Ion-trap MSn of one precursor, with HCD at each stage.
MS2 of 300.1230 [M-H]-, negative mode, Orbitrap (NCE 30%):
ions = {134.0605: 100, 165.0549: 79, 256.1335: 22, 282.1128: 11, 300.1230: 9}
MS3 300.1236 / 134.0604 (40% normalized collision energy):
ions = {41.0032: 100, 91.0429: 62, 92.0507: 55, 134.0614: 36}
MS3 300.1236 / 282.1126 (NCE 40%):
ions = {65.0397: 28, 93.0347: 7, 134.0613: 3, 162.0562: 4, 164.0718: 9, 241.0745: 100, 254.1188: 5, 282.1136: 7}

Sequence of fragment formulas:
C17H18NO4-, minus C9H10O3 gives C8H8NO-
C17H18NO4-, minus H2O gives C17H16NO3-
FORMULA	C17H19NO4
NAME	3-[(3-acetylphenyl)carbamoyl]bicyclo[2.2.1]heptane-2-carboxylic acid
SMILES	C(=O)(O)C1C2CCC(C2)C1C(=O)Nc1cccc(C(C)=O)c1
